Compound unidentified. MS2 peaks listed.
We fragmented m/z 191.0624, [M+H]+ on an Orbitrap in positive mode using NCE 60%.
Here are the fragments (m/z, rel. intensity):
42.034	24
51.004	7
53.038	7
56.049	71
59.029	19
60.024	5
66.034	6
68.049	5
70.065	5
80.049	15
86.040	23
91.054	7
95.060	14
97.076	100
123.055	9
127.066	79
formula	C7H8F2N2O2
smiles	Cc1nn(C)c(C(F)F)c1C(=O)O
name	5-(difluoromethyl)-1,3-dimethyl-1H-pyrazole-4-carboxylic acid
